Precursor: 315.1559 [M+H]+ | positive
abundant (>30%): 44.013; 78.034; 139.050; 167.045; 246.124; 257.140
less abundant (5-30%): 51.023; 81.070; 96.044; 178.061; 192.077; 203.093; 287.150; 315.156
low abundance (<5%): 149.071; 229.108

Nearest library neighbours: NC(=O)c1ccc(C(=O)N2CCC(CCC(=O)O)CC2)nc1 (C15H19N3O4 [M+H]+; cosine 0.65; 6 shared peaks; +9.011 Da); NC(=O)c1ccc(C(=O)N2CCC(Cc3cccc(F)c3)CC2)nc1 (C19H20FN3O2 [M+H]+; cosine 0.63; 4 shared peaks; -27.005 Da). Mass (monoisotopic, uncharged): 314.1491. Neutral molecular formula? C15H18N6O2. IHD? 10. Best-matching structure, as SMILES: NC(=O)c1ccc(C(=O)N2CCCC(Cn3ccnn3)C2)nc1. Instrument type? Orbitrap ID-X, MSn scans merged into one pseudo-MS2. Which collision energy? merged NCE 20/30/40/60.
